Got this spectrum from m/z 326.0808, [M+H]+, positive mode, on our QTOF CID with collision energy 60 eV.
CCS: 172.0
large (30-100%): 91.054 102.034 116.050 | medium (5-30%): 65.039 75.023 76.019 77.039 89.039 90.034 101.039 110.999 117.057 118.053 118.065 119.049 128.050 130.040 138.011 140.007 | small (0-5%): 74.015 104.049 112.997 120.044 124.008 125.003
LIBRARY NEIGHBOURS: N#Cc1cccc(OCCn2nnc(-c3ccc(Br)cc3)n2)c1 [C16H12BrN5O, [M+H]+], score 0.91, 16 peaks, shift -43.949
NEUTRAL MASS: 325.0730
FORMULA: C16H12ClN5O
FRAGMENTS: 116.050 C8H6N+; 102.034 C7H4N+; 91.054 C7H7+
DIAGNOSTIC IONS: 77.039 = phenyl
SMILES: c1cc(-c2nnn(CCOc3cccc(C#N)c3)n2)ccc1Cl
